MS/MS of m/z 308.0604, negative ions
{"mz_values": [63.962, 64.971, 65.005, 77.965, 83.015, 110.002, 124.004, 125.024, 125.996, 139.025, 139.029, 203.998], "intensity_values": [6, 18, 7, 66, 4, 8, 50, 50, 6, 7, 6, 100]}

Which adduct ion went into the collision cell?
[M-H]-
Assigned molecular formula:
C14H15NO5S
Assign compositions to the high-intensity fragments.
203.998 C6H6NO5S-; 125.024 C6H5O3-; 110.002 C5H2O3-; 83.015 C4H3O2-; 77.965 NO2S-; 65.005 C4HO-; 64.971 HO2S-; 63.962 O2S-
Propose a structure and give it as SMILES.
COC(=O)c1ccc(S(=O)(=O)NCc2ccccc2C)o1
MS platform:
Bruker timsTOF Pro 2
Which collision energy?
40 eV
CCS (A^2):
170.5
